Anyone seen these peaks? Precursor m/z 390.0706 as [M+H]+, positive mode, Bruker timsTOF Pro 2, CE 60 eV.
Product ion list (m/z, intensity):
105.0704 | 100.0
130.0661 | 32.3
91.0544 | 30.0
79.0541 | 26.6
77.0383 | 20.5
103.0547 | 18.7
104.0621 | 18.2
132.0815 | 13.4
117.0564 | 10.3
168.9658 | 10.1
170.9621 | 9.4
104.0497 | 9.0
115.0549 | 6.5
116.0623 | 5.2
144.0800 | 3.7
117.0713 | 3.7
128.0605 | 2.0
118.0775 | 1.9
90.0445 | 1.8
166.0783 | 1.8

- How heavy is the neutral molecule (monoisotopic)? 389.0627
- formula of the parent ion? C19H21BrNO3+
- Annotate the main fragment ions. 130.0661 C9H8N+, 105.0704 C8H9+, 91.0544 C7H7+, 79.0541 C6H7+, 77.0383 C6H5+
- The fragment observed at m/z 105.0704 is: C8H9+
- Which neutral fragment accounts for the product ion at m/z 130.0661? C10H13BrO3
- Any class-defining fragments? 91.0544 = benzyl/tropylium, 77.0383 = phenyl
- MolecularFormula: C19H20BrNO3
- Degrees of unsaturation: 10
- Annotated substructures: amide; methoxy; benzene ring; morpholine; aryl bromide
- Proposed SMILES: COC(C(=O)N1CCOC(c2ccc(Br)cc2)C1)c1ccccc1
